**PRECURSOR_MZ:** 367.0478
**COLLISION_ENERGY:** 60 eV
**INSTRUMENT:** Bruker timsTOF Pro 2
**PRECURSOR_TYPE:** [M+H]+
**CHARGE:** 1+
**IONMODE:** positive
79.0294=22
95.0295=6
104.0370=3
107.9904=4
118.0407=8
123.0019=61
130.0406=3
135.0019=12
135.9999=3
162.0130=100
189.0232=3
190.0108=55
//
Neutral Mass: 366.0398
Precursor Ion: C15H10F3N4O2S+
Formula: C15H9F3N4O2S
Rdbe: 12
Groups: amide; benzene ring; thiazole; pyrimidine; trifluoromethyl
Smiles: O=C(Nc1ccc(OC(F)(F)F)cc1)c1csc(-c2ncccn2)n1
